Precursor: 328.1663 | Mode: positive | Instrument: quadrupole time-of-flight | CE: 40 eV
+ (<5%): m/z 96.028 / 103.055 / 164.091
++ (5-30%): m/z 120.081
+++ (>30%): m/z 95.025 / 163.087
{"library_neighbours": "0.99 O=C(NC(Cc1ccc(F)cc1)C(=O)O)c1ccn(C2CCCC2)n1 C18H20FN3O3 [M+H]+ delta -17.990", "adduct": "[M+H]+", "neutral_mass": "327.1583", "formula": "C18H21N3O3", "fragments": "163.087 C9H11N2O+; 120.081 C8H10N+; 95.025 C4H3N2O+", "diagnostic_ions": "120.081 = phenylalanine immonium", "smiles": "O=C(NC(Cc1ccccc1)C(=O)O)c1ccn(C2CCCC2)n1"}
